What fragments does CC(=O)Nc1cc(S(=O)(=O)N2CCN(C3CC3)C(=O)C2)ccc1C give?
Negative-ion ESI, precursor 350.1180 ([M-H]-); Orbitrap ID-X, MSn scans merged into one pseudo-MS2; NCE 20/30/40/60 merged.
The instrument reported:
mass = 41.003; 41.998; 58.030; 63.962; 106.066; 108.045; 122.061; 130.066; 136.040; 147.068; 148.077; 150.055; 170.028; 212.038; 308.107; 350.117
Relative intensity = 6.0; 9.7; 34.6; 4.2; 27.1; 4.0; 7.6; 6.5; 6.9; 20.3; 100.0; 3.5; 8.1; 83.7; 3.5; 61.8
